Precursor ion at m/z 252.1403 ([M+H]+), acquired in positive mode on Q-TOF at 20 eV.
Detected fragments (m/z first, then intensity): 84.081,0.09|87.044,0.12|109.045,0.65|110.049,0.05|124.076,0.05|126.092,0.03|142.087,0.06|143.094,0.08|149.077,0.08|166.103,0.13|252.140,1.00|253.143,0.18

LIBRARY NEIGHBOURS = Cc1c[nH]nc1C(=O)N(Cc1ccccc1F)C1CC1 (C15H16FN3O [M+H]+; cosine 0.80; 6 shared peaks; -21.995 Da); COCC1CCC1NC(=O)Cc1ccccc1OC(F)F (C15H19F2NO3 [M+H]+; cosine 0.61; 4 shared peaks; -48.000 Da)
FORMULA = C14H18FNO2
FRAGMENTS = 166.103 C10H13FN+; 143.094 C7H13NO2+; 109.045 C7H6F+; 87.044 C4H7O2+; 84.081 C5H10N+
DIAGNOSTIC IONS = 109.045 = fluorobenzyl
SMILES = O=C(O)CCCN(Cc1cccc(F)c1)C1CC1
